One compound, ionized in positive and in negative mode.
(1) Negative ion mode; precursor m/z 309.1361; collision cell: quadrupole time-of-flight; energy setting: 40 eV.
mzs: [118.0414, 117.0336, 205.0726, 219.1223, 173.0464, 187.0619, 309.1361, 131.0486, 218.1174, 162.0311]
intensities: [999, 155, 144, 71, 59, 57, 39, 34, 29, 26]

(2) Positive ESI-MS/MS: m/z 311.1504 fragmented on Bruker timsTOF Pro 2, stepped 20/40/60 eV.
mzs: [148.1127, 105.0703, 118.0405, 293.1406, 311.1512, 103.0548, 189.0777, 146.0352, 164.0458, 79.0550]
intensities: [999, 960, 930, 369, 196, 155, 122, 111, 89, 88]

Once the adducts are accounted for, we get 310.1434 from 309.1361 as [M-H]-; 310.1431 from 311.1504 as [M+H]+.
{"formula": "C17H18N4O2", "fragments": "from the [M-H]- precursor, 205.0726 C9H9N4O2-, 187.0619 C9H7N4O-, 173.0464 C8H5N4O-, 131.0486 C9H7O-, 118.0414 C6H4N3-", "name": "N-(2-hydroxyethyl)-N-(2-phenylethyl)-3H-imidazo[4,5-b]pyridine-5-carboxamide", "smiles": "O=C(c1ccc2nc[nH]c2n1)N(CCO)CCc1ccccc1"}
